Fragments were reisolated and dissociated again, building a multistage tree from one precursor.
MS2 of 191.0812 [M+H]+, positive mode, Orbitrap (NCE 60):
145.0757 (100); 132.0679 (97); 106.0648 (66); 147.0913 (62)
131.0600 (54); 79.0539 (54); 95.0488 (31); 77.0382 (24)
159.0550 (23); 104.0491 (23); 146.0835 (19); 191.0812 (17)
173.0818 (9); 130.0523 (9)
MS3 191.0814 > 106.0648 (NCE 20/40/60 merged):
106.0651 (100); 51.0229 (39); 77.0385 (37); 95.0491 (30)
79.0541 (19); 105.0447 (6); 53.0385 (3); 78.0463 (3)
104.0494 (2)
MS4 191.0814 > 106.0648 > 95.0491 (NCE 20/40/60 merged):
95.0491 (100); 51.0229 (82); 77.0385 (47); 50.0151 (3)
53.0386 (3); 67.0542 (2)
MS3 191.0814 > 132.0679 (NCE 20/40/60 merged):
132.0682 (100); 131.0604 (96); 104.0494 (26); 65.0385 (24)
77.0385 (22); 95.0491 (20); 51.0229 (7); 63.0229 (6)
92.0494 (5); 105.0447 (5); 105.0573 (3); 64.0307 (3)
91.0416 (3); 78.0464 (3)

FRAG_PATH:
C10H11N2O2+ -(C2H3O2)-> C8H8N2+
Q: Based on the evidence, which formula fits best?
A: C10H10N2O2
Q: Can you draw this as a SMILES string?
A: c12ccc(C(=O)O)cc1nc(C)n2C
